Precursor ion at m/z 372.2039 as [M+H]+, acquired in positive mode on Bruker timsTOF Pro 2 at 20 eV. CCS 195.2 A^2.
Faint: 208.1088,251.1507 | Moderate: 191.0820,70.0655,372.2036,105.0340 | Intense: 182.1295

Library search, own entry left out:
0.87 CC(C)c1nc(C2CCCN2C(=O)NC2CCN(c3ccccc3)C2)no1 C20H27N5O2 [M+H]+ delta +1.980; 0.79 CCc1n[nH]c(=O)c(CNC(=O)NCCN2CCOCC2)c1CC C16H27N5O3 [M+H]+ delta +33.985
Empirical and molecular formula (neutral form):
C19H25N5O3
Determine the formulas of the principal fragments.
208.1088 C10H14N3O2+; 191.0820 C10H11N2O2+; 182.1295 C9H16N3O+; 105.0340 C7H5O+; 70.0655 C4H8N+
SMILES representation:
CC(C)c1nc(C2CCCN2C(=O)NCCNC(=O)c2ccccc2)no1
